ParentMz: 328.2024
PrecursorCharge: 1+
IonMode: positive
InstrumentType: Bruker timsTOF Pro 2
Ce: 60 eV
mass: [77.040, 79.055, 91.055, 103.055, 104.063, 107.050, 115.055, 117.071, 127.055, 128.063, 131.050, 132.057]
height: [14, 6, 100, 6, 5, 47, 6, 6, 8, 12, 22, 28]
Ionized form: [M+H]+. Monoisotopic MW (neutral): 327.1947. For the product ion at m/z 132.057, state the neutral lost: C12H20O2. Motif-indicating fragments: 91.055 = benzyl/tropylium; 77.040 = phenyl. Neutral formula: C19H25N3O2. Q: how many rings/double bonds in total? 9. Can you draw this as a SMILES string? Cc1nnc(C2CCCN(Cc3ccccc3OC3CC3)C2C)o1.
